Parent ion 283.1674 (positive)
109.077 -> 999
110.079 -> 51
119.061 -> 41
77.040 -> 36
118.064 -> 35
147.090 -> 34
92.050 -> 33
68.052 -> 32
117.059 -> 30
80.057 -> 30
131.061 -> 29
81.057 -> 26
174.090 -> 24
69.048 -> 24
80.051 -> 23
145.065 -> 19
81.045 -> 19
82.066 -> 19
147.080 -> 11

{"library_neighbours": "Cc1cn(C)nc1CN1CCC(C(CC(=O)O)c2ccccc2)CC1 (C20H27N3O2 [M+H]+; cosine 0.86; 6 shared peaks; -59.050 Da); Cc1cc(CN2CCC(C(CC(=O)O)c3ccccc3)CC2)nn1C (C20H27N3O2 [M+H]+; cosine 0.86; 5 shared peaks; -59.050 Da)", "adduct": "[M+H]+", "candidate_formulas": "C14H22F4O (-2.0 ppm), C17H21F3 (+2.1 ppm), C15H18N6 (+2.9 ppm), C19H22O2 (-6.6 ppm), C14H25F3S (-9.9 ppm); 19 CHNOPSFCl formulas within 10 ppm", "formula": "C15H18N6", "smiles": "Cc1nc(-c2cccc(NCc3nn(C)cc3C)c2)n[nH]1", "instrument": "Bruker timsTOF Pro 2", "collision_energy": "60 eV", "ccs": "239.9"}
